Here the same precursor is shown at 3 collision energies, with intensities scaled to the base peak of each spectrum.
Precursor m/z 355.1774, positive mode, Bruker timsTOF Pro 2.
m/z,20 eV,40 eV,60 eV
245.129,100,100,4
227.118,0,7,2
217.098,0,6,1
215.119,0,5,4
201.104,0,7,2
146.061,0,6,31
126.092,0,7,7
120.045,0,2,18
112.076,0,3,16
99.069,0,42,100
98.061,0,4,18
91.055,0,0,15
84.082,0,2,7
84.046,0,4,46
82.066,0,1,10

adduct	[M+H]+
fragments	245.129 C14H17N2O2+; 146.061 C9H8NO+; 120.045 C7H6NO+; 112.076 C6H10NO+; 98.061 C5H8NO+; 91.055 C7H7+; 84.046 C4H6NO+
formula	C19H22N4O3
smiles	CC1OCCN(CCOc2ccccc2C#N)C1c1nc(C2CC2)no1
